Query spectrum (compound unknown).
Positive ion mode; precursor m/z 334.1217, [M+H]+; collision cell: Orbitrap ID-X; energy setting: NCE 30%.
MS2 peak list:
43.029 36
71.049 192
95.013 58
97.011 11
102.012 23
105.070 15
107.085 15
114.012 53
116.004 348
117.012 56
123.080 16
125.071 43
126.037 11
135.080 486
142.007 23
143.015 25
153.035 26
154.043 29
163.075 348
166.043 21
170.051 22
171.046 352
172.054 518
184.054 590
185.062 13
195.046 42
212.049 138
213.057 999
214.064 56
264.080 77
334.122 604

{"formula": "C16H19N3O3S", "smiles": "Cc1cccc(C)c1OCC(=O)Nc1nnc(C2CCCO2)s1"}
